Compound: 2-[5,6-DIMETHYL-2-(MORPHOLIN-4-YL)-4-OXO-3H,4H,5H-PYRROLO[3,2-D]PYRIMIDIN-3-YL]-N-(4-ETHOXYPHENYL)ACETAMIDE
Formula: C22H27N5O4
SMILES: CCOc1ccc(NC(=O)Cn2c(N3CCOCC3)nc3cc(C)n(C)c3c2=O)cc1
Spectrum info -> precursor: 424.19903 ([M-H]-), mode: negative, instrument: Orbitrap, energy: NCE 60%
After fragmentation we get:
[247.11925:618] C12H15N4O2-
[229.10849:999] C12H13N4O-
[217.10872:469] C11H13N4O-
[203.09299:690] C10H11N4O-
[178.06131:612]
